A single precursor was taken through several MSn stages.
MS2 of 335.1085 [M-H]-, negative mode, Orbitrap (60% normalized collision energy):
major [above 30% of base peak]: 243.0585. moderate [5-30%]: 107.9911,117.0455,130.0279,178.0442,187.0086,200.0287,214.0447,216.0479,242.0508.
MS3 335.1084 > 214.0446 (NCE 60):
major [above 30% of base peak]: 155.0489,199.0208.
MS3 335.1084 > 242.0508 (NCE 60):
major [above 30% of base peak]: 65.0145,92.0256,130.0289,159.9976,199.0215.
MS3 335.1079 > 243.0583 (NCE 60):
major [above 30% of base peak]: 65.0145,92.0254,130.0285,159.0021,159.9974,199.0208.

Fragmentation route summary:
C17H15N6S- -(C6H7N)-> C11H8N5S-
C17H15N6S- -(C6H6N)-> C11H9N5S-
- What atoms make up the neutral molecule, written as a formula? C17H16N6S
- SMILES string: CCc1nc(Nc2cnn(Cc3ccccn3)c2)c2ccsc2n1
